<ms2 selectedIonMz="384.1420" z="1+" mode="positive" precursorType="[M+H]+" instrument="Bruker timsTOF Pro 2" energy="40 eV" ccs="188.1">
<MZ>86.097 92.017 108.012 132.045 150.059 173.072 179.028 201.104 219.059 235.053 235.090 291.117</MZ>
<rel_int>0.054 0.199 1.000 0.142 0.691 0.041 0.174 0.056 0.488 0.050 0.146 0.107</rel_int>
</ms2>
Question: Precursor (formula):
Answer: C17H26N3O3S2+
Question: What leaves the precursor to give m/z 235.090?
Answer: C5H11NO2S
Question: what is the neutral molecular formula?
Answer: C17H25N3O3S2
Question: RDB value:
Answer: 7
Question: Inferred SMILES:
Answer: CCCCn1c(SCCCS(=O)(=O)N(C)C)nc2ccccc2c1=O
